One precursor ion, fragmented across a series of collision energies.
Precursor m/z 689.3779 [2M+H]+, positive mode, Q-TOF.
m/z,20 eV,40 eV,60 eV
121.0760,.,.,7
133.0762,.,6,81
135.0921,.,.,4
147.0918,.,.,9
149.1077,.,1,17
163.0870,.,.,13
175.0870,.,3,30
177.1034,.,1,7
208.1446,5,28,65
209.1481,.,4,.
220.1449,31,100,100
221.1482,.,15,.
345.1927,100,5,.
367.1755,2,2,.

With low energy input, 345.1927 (C18H25N4O3+) is the prominent product ion; with high energy input, 220.1449 (C12H18N3O+) is.
FORMULA: C18H24N4O3
SMILES: CCN1C(=O)CCC(CNC(=O)c2occc2C)C1c1cnn(C)c1
